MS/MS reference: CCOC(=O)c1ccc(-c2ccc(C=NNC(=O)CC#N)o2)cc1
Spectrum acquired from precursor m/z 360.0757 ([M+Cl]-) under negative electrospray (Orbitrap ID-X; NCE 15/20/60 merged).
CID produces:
S above 30% of base peak | 324.099 / 65.998
M 5-30% | 229.087 / 156.057
W below 5% | 200.047
